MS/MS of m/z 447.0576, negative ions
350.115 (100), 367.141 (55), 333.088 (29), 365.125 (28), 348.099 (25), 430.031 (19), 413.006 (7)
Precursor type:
[M-H]-
What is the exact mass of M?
448.0663
Proposed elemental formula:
C20H16N8Se
Compute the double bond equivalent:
17
Translate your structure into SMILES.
n1c(-c2ccc(-c3nc4ccc(C(=N)N)cc4[nH]3)[se]2)[nH]c2cc(C(=N)N)ccc12
Instrument:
Orbitrap ID-X
CE:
NCE 60%
